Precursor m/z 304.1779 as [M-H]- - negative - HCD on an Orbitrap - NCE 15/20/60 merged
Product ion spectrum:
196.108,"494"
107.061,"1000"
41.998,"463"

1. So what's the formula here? C15H23N5O2
2. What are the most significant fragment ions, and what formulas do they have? 196.108 C9H14N3O2-; 107.061 C6H7N2-; 41.998 CNO-
3. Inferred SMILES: CNC(=O)CN1CCC(NC(=O)Nc2ccnc(C)c2)CC1
